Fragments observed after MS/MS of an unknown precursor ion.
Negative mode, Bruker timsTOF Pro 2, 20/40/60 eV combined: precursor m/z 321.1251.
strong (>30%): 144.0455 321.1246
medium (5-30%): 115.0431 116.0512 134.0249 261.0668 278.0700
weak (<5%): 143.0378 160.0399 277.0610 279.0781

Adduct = [M-H]-
Neutral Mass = 322.1317
Precursor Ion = C19H17N2O3-
Fragments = 278.0700 C16H10N2O3-, 144.0455 C9H6NO-, 134.0249 C7H4NO2-, 116.0512 C8H6N-, 115.0431 C8H5N-
Formula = C19H18N2O3
Rdbe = 12
Smiles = CCCOc1ccccc1NC(=O)c1cc2ccccc2c(=O)[nH]1
